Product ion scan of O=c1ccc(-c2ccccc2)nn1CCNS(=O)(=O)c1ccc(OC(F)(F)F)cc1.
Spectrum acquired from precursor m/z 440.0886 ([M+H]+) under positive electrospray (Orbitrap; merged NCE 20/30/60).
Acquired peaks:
{"mzs": [440.0881,268.0252,224.9828,213.0898,208.9879,199.0865,198.1025,189.0269,184.0631,173.0710,171.0916,158.0599,154.0649,144.0807,130.0649,123.0350,80.0129], "intensities": [35,4,2,8,8,100,6,7,3,12,6,5,3,2,5,2,2], "assignment": ["C19H17F3N3O4S+","C9H9F3NO3S+","C7H4F3O3S+","","C7H4F3O2S+","C12H11N2O+","C12H12N3+","","","C10H9N2O+","C11H11N2+","","","","","","C4H2NO+"]}
